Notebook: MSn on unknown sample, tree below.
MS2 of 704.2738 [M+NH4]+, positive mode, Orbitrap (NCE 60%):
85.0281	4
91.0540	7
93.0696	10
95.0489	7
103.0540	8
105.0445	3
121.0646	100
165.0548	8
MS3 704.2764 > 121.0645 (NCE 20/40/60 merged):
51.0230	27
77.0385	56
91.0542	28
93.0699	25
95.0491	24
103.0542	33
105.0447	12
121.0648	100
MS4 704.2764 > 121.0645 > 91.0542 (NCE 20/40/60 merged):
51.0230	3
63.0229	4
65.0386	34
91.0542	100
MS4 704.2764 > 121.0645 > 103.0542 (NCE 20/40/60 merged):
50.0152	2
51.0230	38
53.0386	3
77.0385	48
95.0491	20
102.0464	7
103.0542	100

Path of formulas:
C31H46NO17+ -(C23H37NO16)-> C8H9O+ -(CH2O)-> C7H7+
C31H46NO17+ -(C23H37NO16)-> C8H9O+ -(H2O)-> C8H7+
{"formula": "C31H42O17", "class": "Terpene glycosides", "np_class": "Terpenoids; Monoterpenoids", "smiles": "Oc1ccc(CCOC(=O)CC2C(C(=O)OC)=COC(OC3OC(COC4OC(CO)C(O)C(O)C4O)C(O)C(O)C3O)C2=CC)cc1", "name": "Excelside b"}
